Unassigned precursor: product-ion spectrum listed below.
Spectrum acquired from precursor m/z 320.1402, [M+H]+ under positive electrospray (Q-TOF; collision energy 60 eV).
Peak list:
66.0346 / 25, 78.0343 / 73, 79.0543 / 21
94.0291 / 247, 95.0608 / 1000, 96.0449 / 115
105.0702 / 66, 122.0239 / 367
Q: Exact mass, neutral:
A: 319.1321
Q: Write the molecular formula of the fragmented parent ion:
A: C19H18N3O2+
Q: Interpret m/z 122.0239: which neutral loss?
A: C13H14N2
Q: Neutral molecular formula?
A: C19H17N3O2
Q: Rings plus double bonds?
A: 13
Q: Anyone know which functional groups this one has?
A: amide; benzene ring; pyridine
Q: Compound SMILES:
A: CC(Oc1ccc(C(=O)Nc2ccncc2)cn1)c1ccccc1
